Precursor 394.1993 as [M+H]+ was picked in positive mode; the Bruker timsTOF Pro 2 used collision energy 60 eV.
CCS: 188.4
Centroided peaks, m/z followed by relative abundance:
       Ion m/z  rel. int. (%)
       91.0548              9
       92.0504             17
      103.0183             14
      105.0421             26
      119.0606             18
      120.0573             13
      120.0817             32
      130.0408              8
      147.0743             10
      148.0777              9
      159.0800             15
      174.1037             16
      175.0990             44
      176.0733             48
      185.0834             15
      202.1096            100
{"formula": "C20H23N7O2", "groups": "amide; benzene ring; pyrazole", "smiles": "CCc1nnc(C2CN(C(=O)c3ccc(C(=O)N(C)C)cc3)Cc3c[nH]nc32)[nH]1"}
